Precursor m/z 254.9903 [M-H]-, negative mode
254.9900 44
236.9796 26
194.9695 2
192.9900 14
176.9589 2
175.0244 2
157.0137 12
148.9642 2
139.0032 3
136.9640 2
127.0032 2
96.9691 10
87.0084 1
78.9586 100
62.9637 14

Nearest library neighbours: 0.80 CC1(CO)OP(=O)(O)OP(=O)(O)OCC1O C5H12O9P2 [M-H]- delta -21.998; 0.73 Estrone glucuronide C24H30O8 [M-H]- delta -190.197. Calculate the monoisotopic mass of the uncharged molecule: 255.9984. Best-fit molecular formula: C6H9O9P. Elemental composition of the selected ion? C6H8O9P-. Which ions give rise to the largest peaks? 236.9796 C6H6O8P-; 78.9586 O3P-; 62.9637 O2P-. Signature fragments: 96.9691 = dihydrogen phosphate; 78.9586 = metaphosphate. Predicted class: Furanones. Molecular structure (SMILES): O=C1OC(C(O)CO)C(O)=C1OP(=O)(O)O. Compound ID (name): L-Ascorbic acid 2-phosphate. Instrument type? Orbitrap ID-X. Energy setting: stepped or merged NCE 20/30/60.
